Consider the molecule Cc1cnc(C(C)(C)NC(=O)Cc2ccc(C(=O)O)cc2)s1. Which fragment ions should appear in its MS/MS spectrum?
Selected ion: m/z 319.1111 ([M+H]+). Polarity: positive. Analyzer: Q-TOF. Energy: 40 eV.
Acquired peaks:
m/z (Th) = 73.011 100.022 140.054 142.050
I(rel) = 9 4 100 5
assignment = - [C4H6NS+] [C7H10NS+] -
